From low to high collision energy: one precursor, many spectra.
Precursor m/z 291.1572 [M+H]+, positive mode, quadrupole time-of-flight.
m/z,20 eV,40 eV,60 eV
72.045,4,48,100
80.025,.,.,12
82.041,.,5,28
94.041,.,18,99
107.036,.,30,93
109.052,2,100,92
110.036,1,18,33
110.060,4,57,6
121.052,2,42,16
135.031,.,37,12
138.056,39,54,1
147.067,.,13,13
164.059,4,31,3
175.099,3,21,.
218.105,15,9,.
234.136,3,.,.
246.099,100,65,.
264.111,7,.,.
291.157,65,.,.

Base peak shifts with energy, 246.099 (C11H12N5O2+) first, then 72.045 (C3H6NO+) at the top of the ramp.
Fragments	246.099 C11H12N5O2+, 218.105 C10H12N5O+, 175.099 C9H11N4+, 147.067 C7H7N4+, 135.031 C5H3N4O+, 121.052 C5H5N4+, 110.060 C6H8NO+, 109.052 C4H5N4+
Formula	C13H18N6O2
Smiles	CN(C)C(=O)N1CCC(c2nc(-c3ncc[nH]3)no2)CC1
